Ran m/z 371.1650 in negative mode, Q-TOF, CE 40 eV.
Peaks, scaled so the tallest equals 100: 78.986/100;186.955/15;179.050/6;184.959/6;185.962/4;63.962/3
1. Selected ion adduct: [M+HCOO]-
2. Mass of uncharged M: 326.1664
3. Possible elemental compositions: C16H26N2O3S (+1.2 ppm), C13H30N2O3S2 (-9.2 ppm), C12H22N8OS (+9.4 ppm); 38 CHNOPSFCl formulas within 10 ppm
4. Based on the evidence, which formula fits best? C16H26N2O3S
5. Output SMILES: C(CNC(=O)NC(C)Cc1cc(C)cc(C)c1)CS(C)(=O)=O
